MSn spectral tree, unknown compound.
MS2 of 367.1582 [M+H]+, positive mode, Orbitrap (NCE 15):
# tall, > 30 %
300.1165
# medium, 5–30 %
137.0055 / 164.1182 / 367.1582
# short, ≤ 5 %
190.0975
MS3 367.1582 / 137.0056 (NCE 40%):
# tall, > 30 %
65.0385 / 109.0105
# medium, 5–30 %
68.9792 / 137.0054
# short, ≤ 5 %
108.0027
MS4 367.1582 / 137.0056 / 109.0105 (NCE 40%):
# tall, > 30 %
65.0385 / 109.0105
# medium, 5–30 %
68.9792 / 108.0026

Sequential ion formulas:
C20H23N4OS+, minus C13H18N4 gives C7H5OS+, minus CO gives C6H5S+
{"formula": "C20H22N4OS", "smiles": "O=C(CC(c1cccs1)n1cccc1)N1CCN(c2ccccn2)CC1"}
